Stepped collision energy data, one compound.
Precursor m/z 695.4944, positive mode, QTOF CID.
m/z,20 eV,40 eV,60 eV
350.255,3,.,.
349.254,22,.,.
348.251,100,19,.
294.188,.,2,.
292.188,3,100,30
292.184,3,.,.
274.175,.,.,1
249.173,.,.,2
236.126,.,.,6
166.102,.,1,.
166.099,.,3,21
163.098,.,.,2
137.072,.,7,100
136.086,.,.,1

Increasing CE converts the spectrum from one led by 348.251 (C17H30N7O+) to one led by 137.072 (C7H9N2O+).
What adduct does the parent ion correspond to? [2M+H]+
Give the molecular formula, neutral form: C17H29N7O
What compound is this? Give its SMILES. C(C)(C)c1cc(C(=O)NCc2nnnn2CCCC)nn1C(C)(C)C
